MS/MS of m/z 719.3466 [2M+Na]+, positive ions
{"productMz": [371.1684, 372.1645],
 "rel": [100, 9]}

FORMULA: C15H23F3N4O2
PRECURSOR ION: C30H46F6N8NaO4+
INSTRUMENT: Bruker timsTOF Pro 2
COLLISION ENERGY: 20/40/60 eV combined
CCS: 267.4
